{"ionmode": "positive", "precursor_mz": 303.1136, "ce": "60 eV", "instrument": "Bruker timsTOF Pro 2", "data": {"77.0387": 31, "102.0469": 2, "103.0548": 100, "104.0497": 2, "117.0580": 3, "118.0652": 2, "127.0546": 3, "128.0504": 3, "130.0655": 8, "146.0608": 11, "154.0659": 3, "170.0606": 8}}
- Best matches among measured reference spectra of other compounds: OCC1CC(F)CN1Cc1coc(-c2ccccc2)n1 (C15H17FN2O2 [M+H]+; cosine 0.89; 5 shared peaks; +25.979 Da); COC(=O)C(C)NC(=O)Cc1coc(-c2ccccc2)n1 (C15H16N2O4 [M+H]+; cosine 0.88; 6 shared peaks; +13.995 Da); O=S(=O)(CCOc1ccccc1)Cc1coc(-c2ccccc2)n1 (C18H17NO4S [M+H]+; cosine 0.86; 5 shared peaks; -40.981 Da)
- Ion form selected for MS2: [M+H]+
- Uncharged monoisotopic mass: 302.1055
- Give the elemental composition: C19H14N2O2
- Fragment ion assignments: 146.0608 C9H8NO+; 130.0655 C9H8N+; 77.0387 C6H5+
- Annotated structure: c1c(OCc2coc(-c3ccccc3)n2)ccc2ncccc12
